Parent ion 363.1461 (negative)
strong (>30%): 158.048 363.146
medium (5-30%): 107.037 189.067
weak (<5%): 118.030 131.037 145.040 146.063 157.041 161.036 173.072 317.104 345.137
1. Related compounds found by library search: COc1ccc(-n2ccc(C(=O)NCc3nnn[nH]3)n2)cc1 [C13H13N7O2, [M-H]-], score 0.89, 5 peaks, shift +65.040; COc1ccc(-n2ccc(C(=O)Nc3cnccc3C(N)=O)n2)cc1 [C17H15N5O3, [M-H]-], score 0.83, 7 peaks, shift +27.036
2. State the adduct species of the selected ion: [M-H]-
3. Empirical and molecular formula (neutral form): C20H20N4O3
4. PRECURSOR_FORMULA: C20H19N4O3-
5. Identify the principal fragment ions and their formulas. 345.137 C20H17N4O2-; 189.067 C10H9N2O2-; 173.072 C10H9N2O-; 158.048 C9H6N2O-; 157.041 C9H5N2O-
6. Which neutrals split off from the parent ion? H2O (water) to 345.137
7. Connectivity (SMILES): CCNC(=O)c1ccccc1NC(=O)c1ccn(-c2ccc(OC)cc2)n1
8. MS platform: Bruker timsTOF Pro 2
9. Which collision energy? stepped 20/40/60 eV
10. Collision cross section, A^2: 267.1
